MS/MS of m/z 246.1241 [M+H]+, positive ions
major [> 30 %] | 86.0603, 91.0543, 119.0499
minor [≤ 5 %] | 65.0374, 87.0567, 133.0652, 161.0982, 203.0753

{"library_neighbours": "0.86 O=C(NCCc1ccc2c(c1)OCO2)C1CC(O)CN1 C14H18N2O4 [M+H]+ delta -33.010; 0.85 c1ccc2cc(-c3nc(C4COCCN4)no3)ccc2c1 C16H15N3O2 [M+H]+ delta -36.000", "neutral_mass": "245.1164", "candidate_formulas": "C13H15N3O2 (+1.6 ppm), C8H18F3N3S (-2.2 ppm), C11H20NO3P (-5.1 ppm), C12H20ClNO2 (-5.8 ppm), C8H15F4N3O (+6.9 ppm); 10 CHNOPSFCl formulas within 10 ppm", "formula": "C13H15N3O2", "rdbe": "8", "groups": "secondary amine, benzene ring, morpholine", "name": "3-[5-(3-methylphenyl)-1,2,4-oxadiazol-3-yl]morpholine", "smiles": "C1OCCNC1c1noc(-c2cccc(C)c2)n1", "instrument": "Bruker timsTOF Pro 2", "collision_energy": "40 eV", "ccs": "162.2"}
